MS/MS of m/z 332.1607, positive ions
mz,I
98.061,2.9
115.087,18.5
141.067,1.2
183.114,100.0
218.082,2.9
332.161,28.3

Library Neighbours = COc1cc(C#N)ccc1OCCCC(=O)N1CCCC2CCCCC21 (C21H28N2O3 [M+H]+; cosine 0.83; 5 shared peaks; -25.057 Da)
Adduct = [M+H]+
Neutral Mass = 331.1532
Candidate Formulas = C17H21N3O4 (+0.7 ppm), C13H25F3NO3P (+3.0 ppm), C20H20F3N (-4.1 ppm), C8H20F3N9S (+6.0 ppm); 44 CHNOPSFCl formulas within 10 ppm
Formula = C17H21N3O4
Precursor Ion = C17H22N3O4+
Smiles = COc1cc(C#N)ccc1OCCCC(=O)N1CCC(C(N)=O)C1
Instrument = Bruker timsTOF Pro 2
Collision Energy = 20 eV
Ccs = 183.6
